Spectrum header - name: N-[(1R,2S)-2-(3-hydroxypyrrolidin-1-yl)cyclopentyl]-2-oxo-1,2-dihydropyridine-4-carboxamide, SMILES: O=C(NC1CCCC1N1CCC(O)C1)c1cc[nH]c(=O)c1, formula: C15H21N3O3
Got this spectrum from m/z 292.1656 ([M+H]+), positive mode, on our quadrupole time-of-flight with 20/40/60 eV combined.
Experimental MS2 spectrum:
66.034;5 C4H4N+ | 67.018;2 C4H3O+ | 67.054;8 C5H7+ | 70.029;3 C3H4NO+ | 70.065;3 C4H8N+ | 88.076;8 C4H10NO+ | 93.045;6 C5H5N2+ | 94.029;26 C5H4NO+ | 111.056;15 C5H7N2O+ | 121.039;4 C6H5N2O+ | 122.024;54 C6H4NO2+ | 139.051;54 C6H7N2O2+ | 154.123;3 C9H16NO+ | 205.098;86 C11H13N2O2+ | 292.166;100 C15H22N3O3+
